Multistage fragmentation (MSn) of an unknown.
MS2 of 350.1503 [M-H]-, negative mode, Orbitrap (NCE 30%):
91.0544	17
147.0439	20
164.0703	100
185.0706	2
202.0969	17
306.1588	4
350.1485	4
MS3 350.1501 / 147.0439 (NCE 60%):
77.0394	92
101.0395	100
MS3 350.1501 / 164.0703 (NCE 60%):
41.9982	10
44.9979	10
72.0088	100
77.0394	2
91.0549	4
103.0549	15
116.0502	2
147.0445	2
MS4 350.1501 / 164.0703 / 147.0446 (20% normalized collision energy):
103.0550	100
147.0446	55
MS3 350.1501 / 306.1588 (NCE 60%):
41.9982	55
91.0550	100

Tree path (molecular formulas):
C20H20N3O3-, minus CO2 gives C19H20N3O-
formula	C20H21N3O3
name	(S)-2-(3-(1-methyl-1H-benzo(d)imidazol-5-yl)propanamido)-3-phenylpropanoic acid
smiles	Cn1cnc2cc(CCC(=O)NC(Cc3ccccc3)C(=O)O)ccc21
